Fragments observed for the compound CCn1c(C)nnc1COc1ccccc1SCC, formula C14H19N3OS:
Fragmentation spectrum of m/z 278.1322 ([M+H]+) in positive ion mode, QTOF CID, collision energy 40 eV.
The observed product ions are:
70.0650 64
96.0557 39
97.0637 806
98.0711 120
110.0717 41
120.0569 41
121.0649 35
124.0875 999
125.0952 657
152.0288 26
153.0370 27
200.1187 43
232.0912 30
CCS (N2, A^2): 163.5
